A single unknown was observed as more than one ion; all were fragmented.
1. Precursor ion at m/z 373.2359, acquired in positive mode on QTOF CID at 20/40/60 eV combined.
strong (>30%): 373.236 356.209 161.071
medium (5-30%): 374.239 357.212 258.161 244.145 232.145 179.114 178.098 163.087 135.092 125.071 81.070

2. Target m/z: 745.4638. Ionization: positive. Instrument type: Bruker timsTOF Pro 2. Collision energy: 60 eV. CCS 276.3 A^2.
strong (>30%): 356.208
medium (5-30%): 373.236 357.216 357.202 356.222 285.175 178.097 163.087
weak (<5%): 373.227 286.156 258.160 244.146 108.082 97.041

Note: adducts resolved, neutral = 372.2286 from 373.2359 as [M+H]+; 372.2283 from 745.4638 as [2M+H]+.
- what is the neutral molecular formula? C19H28N6O2
- Identify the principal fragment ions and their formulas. from the [M+H]+ precursor, 356.209 C19H26N5O2+, 258.161 C15H20N3O+, 244.145 C14H18N3O+, 178.098 C9H12N3O+, 161.071 C9H9N2O+
- Tentative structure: C1(c2nc(CC)no2)CCC(NCC2CCn3ncc(C(N)=O)c3C2)CC1
